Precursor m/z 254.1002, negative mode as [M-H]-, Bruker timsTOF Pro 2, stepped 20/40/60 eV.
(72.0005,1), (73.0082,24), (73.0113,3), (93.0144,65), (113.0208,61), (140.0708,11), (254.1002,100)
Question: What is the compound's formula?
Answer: C13H15F2NO2
Question: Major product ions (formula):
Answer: 140.0708 C7H10NO2-, 113.0208 C6H3F2-, 93.0144 C6H2F-, 73.0082 C6H-
Question: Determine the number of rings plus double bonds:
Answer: 6
Question: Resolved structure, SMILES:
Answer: O=C(NC1CCC(O)CC1)c1cc(F)cc(F)c1
Question: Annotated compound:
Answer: 3,5-difluoro-N-(4-hydroxycyclohexyl)benzamide
